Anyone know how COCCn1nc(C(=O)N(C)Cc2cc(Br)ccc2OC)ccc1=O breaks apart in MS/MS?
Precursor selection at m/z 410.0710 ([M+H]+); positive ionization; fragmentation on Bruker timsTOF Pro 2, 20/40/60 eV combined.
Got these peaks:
<p m="89.039" h="12"/>
<p m="90.047" h="29"/>
<p m="92.062" h="14"/>
<p m="120.057" h="7"/>
<p m="168.965" h="57"/>
<p m="198.976" h="100"/>
Ion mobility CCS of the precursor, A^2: 179.2
